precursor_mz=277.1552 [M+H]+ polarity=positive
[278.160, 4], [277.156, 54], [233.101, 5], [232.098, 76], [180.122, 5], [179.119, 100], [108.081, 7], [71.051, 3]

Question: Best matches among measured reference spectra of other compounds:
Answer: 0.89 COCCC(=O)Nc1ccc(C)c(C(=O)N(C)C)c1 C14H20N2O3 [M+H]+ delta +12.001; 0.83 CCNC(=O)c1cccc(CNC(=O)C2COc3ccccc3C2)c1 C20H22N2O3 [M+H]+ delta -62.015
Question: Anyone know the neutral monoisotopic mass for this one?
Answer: 276.1474
Question: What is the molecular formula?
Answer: C15H20N2O3
Question: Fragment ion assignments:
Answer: 232.098 C13H14NO3+, 179.119 C10H15N2O+, 108.081 C7H10N+, 71.051 C4H7O+
Question: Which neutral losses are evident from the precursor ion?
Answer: C2H7N (dimethylamine or ethylamine) to 232.098
Question: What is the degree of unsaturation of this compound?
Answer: 7
Question: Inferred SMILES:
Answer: CCNC(=O)c1ccc(C)c(NC(=O)C2CCCO2)c1
Question: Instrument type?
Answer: Bruker timsTOF Pro 2
Question: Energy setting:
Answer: 20 eV
Question: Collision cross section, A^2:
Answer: 169.0
